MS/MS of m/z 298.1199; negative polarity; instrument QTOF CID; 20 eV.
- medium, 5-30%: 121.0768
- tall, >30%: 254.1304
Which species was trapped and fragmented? [M-H]-. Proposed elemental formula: C16H17N3O3. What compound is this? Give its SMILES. Cn1nc(C(=O)Nc2ccccc2CC(=O)O)cc1C1CC1.
